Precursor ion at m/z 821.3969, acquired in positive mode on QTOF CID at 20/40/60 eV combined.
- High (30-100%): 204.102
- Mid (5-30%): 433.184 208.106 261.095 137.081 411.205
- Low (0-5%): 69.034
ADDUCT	[2M+H]+
FORMULA	C22H26N4O4
FRAGMENTS	208.106 C10H14N3O2+, 204.102 C12H14NO2+
SMILES	c1cc(CC(N)=O)ccc1CNC(=O)NC(C)c1ccc2c(c1)OC(CC)C(=O)N2
NAME	2-{4-[({[1-(2-ethyl-3-oxo-3,4-dihydro-2H-1,4-benzoxazin-7-yl)ethyl]carbamoyl}amino)methyl]phenyl}acetamide
